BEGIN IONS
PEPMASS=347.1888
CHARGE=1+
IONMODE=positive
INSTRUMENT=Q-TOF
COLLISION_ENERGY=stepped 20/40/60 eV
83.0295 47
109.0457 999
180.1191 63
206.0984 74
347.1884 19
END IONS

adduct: [M+H]+
formula: C18H23FN4O2
smiles: C(=O)(NC(CC)c1noc(C)n1)N(Cc1ccccc1F)C1CCC1
